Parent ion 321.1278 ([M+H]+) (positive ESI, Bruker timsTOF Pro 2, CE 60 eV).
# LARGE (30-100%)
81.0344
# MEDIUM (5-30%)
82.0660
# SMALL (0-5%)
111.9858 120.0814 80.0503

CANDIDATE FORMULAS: C14H14F2N6O (+2.5 ppm), C12H19F2N4O2P (-2.6 ppm), C16H20N2O3S (+3.3 ppm), C13H24ClF3OS (+5.2 ppm), C10H23Cl2FN4O2 (+7.2 ppm); 56 CHNOPSFCl formulas within 10 ppm
FORMULA: C16H20N2O3S
FRAGMENTS: 111.9858 C4H2NOS+; 82.0660 C5H8N+; 81.0344 C5H5O+
SMILES: CCOC(=O)c1csc(C2CCN(Cc3ccco3)CC2)n1
